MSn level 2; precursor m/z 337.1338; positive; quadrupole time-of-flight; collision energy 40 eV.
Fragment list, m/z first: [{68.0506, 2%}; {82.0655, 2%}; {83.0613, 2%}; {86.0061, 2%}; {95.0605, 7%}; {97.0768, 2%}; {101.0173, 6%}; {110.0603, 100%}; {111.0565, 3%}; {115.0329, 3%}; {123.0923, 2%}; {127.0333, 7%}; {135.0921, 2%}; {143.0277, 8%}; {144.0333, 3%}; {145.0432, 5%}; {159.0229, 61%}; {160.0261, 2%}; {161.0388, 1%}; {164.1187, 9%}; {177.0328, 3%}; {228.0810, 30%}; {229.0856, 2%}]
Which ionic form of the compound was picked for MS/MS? [M+H]+. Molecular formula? C15H20N4O3S. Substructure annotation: sulfonamide, pyridine, pyrrolidine, imidazole. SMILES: Cc1ncccc1OC1CCN(S(=O)(=O)c2cn(C)c(C)n2)C1.
